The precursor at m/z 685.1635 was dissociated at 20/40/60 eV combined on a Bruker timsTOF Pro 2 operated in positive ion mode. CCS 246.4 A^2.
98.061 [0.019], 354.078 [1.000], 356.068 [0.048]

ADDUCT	[2M+Na]+
FORMULA	C17H17NO4S
SMILES	COc1ccccc1C1(CNC(=O)c2ccc(C(=O)O)s2)CC1
